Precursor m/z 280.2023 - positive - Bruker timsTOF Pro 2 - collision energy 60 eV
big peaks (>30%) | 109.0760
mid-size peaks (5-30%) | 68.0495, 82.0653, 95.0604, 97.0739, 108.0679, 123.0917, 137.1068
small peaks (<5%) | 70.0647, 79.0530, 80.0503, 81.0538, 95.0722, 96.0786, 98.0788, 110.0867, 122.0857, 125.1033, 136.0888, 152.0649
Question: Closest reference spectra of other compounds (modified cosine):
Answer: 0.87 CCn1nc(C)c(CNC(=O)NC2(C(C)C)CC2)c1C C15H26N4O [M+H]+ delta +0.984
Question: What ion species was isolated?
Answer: [M+H]+
Question: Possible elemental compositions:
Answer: C8H25N9S (-1.2 ppm), C15H25N3O2 (+1.2 ppm), C12H26FN3O3 (-2.9 ppm), C13H30NO3P (-4.7 ppm); 8 CHNOPSFCl formulas within 10 ppm
Question: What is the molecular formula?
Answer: C15H25N3O2
Question: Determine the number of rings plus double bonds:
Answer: 5
Question: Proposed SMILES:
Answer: CCn1nc(C)c(CNC(=O)C(C)(O)C2CCC2)c1C
